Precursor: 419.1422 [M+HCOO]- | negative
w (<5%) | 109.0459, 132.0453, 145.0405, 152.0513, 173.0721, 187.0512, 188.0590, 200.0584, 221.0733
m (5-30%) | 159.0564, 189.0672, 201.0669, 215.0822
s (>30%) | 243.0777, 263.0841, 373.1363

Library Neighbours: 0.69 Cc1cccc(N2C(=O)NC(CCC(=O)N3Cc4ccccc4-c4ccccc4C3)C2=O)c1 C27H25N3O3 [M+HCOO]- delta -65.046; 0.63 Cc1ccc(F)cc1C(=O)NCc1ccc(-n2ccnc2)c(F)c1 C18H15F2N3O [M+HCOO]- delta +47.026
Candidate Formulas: C20H20F2N2O3 (-0.5 ppm), C16H24F5O2P (+1.6 ppm), C15H18N8O4 (-3.0 ppm), C12H19FN8O5 (-6.0 ppm), C11H26N4O8S (-8.4 ppm); 101 CHNOPSFCl formulas within 10 ppm
Formula: C20H20F2N2O3
Precursor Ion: C21H21F2N2O5-
Rdbe: 11
Name: N-(4-fluoro-3-{3-[(4-fluorophenyl)methyl]-3-hydroxypyrrolidine-1-carbonyl}phenyl)acetamide
Smiles: CC(=O)Nc1ccc(F)c(C(=O)N2CCC(O)(Cc3ccc(F)cc3)C2)c1
Instrument: Bruker timsTOF Pro 2
Collision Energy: stepped 20/40/60 eV
Ccs: 195.4
